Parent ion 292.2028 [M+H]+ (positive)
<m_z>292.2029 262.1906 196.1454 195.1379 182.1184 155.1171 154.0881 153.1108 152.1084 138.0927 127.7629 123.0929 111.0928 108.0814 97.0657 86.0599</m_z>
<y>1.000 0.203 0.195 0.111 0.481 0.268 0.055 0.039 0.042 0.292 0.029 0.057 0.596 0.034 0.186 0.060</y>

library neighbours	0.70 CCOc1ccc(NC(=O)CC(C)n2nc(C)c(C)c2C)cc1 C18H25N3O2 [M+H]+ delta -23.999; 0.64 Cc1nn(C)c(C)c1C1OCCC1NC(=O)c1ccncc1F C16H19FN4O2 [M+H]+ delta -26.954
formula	C16H25N3O2
neutral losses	CH2O (formaldehyde) to 262.1906
rdbe	6
smiles	Cc1nn(C)c(C)c1C1OCCC1NCC1=CCCOC1
instrument	Bruker timsTOF Pro 2
collision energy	20 eV
ccs	190.9
